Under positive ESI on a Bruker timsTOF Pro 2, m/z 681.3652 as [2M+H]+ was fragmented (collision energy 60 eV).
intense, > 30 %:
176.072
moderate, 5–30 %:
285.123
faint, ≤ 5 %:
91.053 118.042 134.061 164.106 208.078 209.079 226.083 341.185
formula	C20H24N2O3
smiles	CC(=O)NCc1ccc(C(=O)Nc2cc(C(C)(C)C)ccc2O)cc1
